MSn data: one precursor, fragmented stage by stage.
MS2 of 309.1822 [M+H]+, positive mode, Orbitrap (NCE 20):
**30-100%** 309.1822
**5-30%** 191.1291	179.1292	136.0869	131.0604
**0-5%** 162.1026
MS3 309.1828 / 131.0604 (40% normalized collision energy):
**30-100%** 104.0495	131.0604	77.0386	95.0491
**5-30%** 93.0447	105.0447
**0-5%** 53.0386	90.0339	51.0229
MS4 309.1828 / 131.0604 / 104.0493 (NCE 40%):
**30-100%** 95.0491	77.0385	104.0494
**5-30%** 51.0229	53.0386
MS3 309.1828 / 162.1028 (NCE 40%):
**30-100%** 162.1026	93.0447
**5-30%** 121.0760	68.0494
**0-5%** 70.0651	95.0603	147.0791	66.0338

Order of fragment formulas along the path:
C17H21N6+, minus C9H14N4 gives C8H7N2+, minus CHN gives C7H6N+
C17H21N6+, minus C8H9N3 gives C9H12N3+
- Molecular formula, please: C17H20N6
- Which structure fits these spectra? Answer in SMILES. Cc1nccc(N2CCN(Cc3nc4ccccc4[nH]3)CC2)n1
